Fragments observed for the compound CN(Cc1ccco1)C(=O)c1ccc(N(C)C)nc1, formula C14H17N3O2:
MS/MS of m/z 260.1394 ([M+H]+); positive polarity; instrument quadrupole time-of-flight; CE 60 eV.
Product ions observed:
78.0351;12
80.0506;28
94.0665;25
106.0554;8
107.0617;32
121.0769;100
122.0847;51
135.0563;52
Collision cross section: 163.6
